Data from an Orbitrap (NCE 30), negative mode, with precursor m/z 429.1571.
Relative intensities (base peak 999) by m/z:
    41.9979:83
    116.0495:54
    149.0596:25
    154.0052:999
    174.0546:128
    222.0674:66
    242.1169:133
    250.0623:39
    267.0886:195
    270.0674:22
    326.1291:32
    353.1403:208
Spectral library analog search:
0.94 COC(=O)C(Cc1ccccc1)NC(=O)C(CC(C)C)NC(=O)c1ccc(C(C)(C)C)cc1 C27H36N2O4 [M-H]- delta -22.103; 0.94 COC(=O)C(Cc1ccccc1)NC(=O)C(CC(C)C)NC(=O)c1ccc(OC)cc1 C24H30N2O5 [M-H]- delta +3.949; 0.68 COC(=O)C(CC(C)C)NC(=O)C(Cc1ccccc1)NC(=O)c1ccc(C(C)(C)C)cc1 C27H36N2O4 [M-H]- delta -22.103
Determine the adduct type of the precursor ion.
[M-H]-
Exact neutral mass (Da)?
430.1659
What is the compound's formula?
C23H27ClN2O4
Informative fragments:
41.9979 = cyanate
Total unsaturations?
11
Which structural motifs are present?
ester, amide, methoxy, benzene ring, aryl chloride
In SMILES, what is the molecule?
COC(=O)C(Cc1ccccc1)NC(=O)C(CC(C)C)NC(=O)c1ccc(Cl)cc1
